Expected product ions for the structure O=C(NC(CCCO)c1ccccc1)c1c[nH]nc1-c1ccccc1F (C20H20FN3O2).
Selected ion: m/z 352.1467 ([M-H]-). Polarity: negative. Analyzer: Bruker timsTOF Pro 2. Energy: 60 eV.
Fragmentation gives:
strong (>30%): 161.052 [C9H6FN2-] 168.034 272.083
medium (5-30%): 141.047 140.027 133.047 183.044 223.022 144.035 184.051 114.035 [C8H4N-] 112.036
CCS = 197.9
